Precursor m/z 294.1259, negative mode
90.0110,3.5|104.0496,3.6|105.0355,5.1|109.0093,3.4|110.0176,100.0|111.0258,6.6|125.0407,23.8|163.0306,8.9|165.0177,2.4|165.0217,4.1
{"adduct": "[M-H]-", "candidate_formulas": "C14H18FN3O3 (-0.1 ppm), C9H19ClFN7O (+2.8 ppm), C12H18ClN7 (+6.6 ppm); 23 CHNOPSFCl formulas within 10 ppm", "formula": "C14H18FN3O3", "smiles": "COc1cc(F)cc(CNC(=O)NC2CC(=O)N(C)C2)c1", "name": "1-[(3-fluoro-5-methoxyphenyl)methyl]-3-(1-methyl-5-oxopyrrolidin-3-yl)urea", "instrument": "Bruker timsTOF Pro 2", "collision_energy": "60 eV", "ccs": "170.2"}
